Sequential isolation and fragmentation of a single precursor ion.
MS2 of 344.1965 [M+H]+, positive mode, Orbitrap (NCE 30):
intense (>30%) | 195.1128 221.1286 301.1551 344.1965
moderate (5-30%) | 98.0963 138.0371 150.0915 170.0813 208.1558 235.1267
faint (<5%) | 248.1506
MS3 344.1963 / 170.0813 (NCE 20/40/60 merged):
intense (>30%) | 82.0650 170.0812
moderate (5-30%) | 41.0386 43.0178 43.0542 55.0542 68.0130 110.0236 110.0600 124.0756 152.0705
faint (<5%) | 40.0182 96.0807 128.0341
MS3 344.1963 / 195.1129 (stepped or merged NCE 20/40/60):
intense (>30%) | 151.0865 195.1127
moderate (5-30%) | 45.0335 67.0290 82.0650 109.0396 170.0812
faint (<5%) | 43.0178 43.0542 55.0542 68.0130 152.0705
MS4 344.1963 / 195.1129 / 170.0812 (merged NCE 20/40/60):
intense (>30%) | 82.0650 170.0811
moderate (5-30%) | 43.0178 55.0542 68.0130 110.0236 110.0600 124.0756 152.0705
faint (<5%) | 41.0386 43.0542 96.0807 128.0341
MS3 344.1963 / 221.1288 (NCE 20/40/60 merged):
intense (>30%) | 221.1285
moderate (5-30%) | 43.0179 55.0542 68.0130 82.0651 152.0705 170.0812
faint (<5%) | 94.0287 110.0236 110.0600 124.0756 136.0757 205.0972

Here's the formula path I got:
C19H26N3O3+, minus C9H11NO gives C10H15N2O2+
C19H26N3O3+, minus C7H9NO gives C12H17N2O2+
1. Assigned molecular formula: C19H25N3O3
2. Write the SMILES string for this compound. COc1ccccc1N1CCN(C(=O)c2nc(C(C)C)oc2C)CC1
3. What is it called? 1-(2-METHOXYPHENYL)-4-[5-METHYL-2-(PROPAN-2-YL)-1,3-OXAZOLE-4-CARBONYL]PIPERAZINE
